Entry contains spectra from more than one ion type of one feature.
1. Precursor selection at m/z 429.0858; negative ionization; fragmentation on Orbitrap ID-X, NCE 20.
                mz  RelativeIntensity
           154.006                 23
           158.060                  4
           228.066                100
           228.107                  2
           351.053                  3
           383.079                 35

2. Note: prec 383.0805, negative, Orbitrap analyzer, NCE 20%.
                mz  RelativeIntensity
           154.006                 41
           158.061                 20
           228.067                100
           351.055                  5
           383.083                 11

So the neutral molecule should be 384.0876 from 429.0858 as [M+HCOO]-; 384.0878 from 383.0805 as [M-H]-.
Formula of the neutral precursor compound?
C20H17ClN2O4
Fragmentation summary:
from the [M+HCOO]- precursor, 383.079 C20H16ClN2O4-, 228.066 C13H10NO3-, 158.060 C10H8NO-
Identified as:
Rebamipide methyl ester
Structure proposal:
COC(=O)C(Cc1cc(=O)[nH]c2ccccc12)NC(=O)c1ccc(Cl)cc1
